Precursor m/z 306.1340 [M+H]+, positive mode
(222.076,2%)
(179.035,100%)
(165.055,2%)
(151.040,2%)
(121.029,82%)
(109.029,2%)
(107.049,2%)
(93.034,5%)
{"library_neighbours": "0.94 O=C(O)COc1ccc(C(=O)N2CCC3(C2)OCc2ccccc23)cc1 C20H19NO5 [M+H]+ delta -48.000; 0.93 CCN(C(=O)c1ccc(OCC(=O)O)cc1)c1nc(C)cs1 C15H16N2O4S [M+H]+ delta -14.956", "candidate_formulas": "C16H19NO5 (+1.3 ppm), C13H20FNO6 (-2.4 ppm), C9H22ClF2N5S (+4.8 ppm), C17H20FNOS (+5.8 ppm); 30 CHNOPSFCl formulas within 10 ppm", "formula": "C16H19NO5", "fragments": "179.035 C9H7O4+, 121.029 C7H5O2+, 93.034 C6H5O+", "smiles": "O=C(O)COc1ccc(C(=O)N2CCOCC3(CC3)C2)cc1", "name": "2-(4-{5-oxa-8-azaspiro[2.6]nonane-8-carbonyl}phenoxy)acetic acid", "instrument": "Bruker timsTOF Pro 2", "collision_energy": "40 eV", "ccs": "172.8"}
